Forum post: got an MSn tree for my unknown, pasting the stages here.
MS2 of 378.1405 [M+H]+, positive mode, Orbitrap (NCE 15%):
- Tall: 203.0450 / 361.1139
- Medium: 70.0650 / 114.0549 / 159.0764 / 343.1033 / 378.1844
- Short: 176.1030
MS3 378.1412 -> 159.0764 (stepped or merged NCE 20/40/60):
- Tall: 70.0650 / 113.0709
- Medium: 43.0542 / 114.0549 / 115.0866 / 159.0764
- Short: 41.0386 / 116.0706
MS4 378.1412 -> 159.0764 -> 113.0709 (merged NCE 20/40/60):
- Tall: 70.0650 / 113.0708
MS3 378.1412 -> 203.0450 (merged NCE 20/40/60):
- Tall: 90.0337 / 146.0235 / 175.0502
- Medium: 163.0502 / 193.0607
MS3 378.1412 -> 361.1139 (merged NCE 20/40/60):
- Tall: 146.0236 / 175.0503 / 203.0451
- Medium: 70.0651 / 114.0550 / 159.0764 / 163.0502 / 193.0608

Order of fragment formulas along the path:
C16H20N5O6+ -(C10H9N3O3)-> C6H11N2O3+ -(CH2O2)-> C5H9N2O+
C16H20N5O6+ -(C6H13N3O3)-> C10H7N2O3+
C16H20N5O6+ -(H3N)-> C16H17N4O6+
FORMULA	C16H19N5O6
CLASS	Carboxylic acids and derivatives
SMILES	OC(=O)C(CCCNC(N)=O)NC(=O)Cn1c(=O)[nH]c2ccccc2c1=O
